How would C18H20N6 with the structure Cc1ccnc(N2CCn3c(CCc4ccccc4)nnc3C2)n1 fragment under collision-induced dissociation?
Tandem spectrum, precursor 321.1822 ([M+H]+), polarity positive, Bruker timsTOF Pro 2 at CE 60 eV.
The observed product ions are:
79.0546:3[C6H7+] 91.0551:100[C7H7+] 93.0454:10[C5H5N2+] 94.0660:6 105.0704:4[C8H9+] 109.0769:5 115.0551:4 121.0640:4[C6H7N3+] 132.0814:6 134.0722:5[C7H8N3+] 136.0880:21[C7H10N3+]
